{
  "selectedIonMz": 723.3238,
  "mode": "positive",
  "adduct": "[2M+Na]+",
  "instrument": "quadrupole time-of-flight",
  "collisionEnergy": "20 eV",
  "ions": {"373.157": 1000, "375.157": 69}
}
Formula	C18H26N2O3S
Rdbe	7
